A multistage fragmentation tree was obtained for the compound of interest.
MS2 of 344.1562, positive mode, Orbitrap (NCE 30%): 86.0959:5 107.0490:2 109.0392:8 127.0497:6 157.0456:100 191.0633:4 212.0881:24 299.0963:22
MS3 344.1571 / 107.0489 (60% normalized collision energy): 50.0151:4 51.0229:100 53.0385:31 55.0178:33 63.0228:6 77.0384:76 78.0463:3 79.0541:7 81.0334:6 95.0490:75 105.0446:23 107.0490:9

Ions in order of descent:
C19H20F2N3O+, minus C12H13F2N3 gives C7H7O+
ADDUCT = [M+H]+
FORMULA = C19H19F2N3O
SMILES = Cc1nc2ccccc2n1C1CN(Cc2ccc(OC(F)F)cc2)C1
